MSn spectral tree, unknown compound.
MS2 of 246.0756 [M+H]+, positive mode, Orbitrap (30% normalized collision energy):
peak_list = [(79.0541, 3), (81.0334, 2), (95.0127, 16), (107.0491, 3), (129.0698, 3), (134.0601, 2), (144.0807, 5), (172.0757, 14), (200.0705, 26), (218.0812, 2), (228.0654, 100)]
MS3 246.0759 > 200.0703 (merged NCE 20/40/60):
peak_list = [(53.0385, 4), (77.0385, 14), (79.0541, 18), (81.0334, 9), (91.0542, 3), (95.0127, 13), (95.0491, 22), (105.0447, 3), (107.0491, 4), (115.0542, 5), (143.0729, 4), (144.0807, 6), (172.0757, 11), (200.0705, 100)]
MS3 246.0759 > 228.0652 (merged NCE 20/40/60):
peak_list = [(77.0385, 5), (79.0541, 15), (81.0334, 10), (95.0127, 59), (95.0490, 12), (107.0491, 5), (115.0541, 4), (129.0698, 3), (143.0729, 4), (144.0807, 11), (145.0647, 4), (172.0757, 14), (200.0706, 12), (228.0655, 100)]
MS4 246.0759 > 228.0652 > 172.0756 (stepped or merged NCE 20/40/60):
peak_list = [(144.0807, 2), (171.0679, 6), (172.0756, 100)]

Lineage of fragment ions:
C13H12NO4+ -(CH2O2)-> C12H10NO2+
C13H12NO4+ -(H2O)-> C13H10NO3+ -(C2O2)-> C11H10NO+
What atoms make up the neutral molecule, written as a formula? C13H11NO4
Candidate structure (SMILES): Cc1ccc(C(=O)O)cc1NC(=O)c1ccco1
